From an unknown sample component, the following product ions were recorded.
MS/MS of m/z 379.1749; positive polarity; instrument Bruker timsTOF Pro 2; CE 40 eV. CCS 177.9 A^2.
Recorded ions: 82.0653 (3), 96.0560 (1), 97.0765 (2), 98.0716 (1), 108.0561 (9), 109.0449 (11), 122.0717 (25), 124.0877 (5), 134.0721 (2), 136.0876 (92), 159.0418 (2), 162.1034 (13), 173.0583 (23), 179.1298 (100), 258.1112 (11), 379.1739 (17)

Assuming [M+H]+, what neutral mass results? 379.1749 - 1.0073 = 378.1676 Da.
Candidates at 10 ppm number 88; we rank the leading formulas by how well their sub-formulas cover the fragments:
C14H19FN10O2 -0.1 ppm, 100%
C16H22F4N4O2 -0.7 ppm, 100%
C19H21F3N4O +2.3 ppm, 100%
Same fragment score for C19H21F3N4O and C14H19FN10O2; reported formula C19H21F3N4O (error +2.3 ppm, RDBE 10).
Key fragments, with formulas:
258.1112 C13H15F3NO+, loss of C6H7N3
173.0583 C9H8F3+, loss of C10H14N4O
122.0717 C6H8N3+, loss of C13H14F3NO
108.0561 C5H6N3+, loss of C14H16F3NO
Structural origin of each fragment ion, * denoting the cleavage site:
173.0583 *CC(c1ccccc1)C(F)(F)F
Solution: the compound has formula C19H21F3N4O and SMILES c1ccc(N2CCCN(C(=O)CC(c3ccccc3)C(F)(F)F)CC2)nn1.
